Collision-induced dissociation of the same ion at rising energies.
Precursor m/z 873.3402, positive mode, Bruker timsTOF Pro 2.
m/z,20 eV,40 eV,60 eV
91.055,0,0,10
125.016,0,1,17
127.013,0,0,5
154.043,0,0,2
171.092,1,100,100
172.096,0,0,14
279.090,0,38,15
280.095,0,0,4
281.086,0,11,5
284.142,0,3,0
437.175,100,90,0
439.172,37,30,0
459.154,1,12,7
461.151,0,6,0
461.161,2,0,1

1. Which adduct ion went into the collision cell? [2M+H]+
2. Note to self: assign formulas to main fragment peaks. 279.090 C14H16ClN2O2+, 171.092 C11H11N2+, 125.016 C7H6Cl+
3. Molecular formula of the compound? C24H25ClN4O2
4. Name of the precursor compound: N-[(1-benzyl-1H-pyrazol-4-yl)methyl]-1-[(2-chlorophenyl)methyl]-N-methyl-5-oxopyrrolidine-3-carboxamide
5. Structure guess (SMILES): CN(Cc1cnn(Cc2ccccc2)c1)C(=O)C1CC(=O)N(Cc2ccccc2Cl)C1
